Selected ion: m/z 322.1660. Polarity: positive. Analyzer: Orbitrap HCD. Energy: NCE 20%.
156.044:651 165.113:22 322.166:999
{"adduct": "[M+H]+", "candidate_formulas": "C18H19N5O (-0.7 ppm), C10H23N7O3S (+1.3 ppm), C17H23NO5 (+3.4 ppm), C15H20FN5O2 (-4.3 ppm); 12 CHNOPSFCl formulas within 5 ppm", "formula": "C18H19N5O", "name": "6-[4-(5-METHYL-4H-1,2,4-TRIAZOL-3-YL)PIPERIDINE-1-CARBONYL]QUINOLINE", "smiles": "Cc1nc(C2CCN(C(=O)c3ccc4ncccc4c3)CC2)n[nH]1"}
